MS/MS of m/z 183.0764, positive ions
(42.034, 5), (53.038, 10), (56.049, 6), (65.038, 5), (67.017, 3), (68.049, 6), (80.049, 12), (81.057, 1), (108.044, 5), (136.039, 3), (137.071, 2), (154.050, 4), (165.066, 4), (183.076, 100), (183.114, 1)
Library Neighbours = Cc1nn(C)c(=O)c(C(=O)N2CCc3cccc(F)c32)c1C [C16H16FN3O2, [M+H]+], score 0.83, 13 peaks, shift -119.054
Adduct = [M+H]+
Candidate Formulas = C8H10N2O3 (-0.1 ppm), C6H12F2N2S (+1.1 ppm)
Formula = C8H10N2O3
Name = 2,5,6-trimethyl-3-oxo-2,3-dihydropyridazine-4-carboxylic acid
Smiles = Cc1nn(C)c(=O)c(C(=O)O)c1C
Instrument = Orbitrap ID-X
Collision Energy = merged NCE 15/20/45/60
